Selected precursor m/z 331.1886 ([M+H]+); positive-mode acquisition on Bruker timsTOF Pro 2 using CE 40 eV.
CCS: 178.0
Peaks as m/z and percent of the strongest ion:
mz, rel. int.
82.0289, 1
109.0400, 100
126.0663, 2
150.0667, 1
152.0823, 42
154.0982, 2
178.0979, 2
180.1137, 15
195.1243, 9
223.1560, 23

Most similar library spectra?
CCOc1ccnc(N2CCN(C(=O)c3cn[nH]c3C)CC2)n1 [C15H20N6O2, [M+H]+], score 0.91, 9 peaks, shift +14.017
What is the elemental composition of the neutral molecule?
C16H22N6O2
Assign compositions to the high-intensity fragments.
223.1560 C11H19N4O+, 195.1243 C9H15N4O+, 180.1137 C9H14N3O+, 152.0823 C7H10N3O+, 109.0400 C5H5N2O+
What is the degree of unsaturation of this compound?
9
Can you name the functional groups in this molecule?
amide; piperazine; pyrazole; pyrimidine
Propose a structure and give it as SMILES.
CCOc1cc(C)nc(N2CCN(C(=O)c3cn[nH]c3C)CC2)n1
Compound:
4-ethoxy-6-methyl-2-[4-(5-methyl-1H-pyrazole-4-carbonyl)piperazin-1-yl]pyrimidine
